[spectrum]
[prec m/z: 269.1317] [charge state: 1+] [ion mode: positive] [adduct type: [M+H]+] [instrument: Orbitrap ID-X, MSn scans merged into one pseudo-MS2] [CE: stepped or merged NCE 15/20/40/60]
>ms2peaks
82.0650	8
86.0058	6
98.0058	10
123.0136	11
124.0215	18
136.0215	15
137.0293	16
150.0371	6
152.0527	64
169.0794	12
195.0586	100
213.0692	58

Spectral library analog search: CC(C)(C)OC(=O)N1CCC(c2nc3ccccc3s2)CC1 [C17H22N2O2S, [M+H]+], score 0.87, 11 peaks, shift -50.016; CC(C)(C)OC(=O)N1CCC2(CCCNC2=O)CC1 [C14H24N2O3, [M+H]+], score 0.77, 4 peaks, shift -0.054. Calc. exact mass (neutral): 268.1245. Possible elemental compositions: C13H20N2O2S (-0.5 ppm), C12H22ClFO3 (+1.0 ppm), C11H22FO4P (+1.7 ppm), C10H18F2N2O4 (+3.6 ppm); 9 CHNOPSFCl formulas within 5 ppm. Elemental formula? C13H20N2O2S. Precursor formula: C13H21N2O2S+. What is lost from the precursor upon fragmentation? C4H8 (butene) to 213.0692, C5H8O2 (a Boc group, as isobutene + CO2) to 169.0794. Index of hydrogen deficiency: 5. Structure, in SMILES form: CC(C)(C)OC(=O)N1CCC(c2nccs2)CC1.
